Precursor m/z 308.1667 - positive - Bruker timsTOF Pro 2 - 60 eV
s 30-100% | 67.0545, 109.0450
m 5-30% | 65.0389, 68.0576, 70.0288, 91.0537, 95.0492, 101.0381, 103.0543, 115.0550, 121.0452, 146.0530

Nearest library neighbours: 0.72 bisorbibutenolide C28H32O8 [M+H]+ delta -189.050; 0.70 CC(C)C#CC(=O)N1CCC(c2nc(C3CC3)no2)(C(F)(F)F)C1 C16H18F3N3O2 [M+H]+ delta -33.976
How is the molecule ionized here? [M+H]+
Formula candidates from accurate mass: C17H22FNO3 (+3.4 ppm), C10H25N7S2 (-6.1 ppm), C14H26FNO3S (-7.6 ppm); 21 CHNOPSFCl formulas within 10 ppm
Formula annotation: C17H22FNO3
Determine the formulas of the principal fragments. 121.0452 C8H6F+; 109.0450 C7H6F+; 103.0543 C8H7+; 95.0492 C6H7O+; 91.0537 C7H7+; 70.0288 C3H4NO+; 67.0545 C5H7+; 65.0389 C5H5+
Which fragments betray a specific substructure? 109.0450 = fluorobenzyl; 91.0537 = benzyl/tropylium
Structure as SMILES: COCC1(C(=O)N2CCOC(c3ccccc3F)C2)CCC1
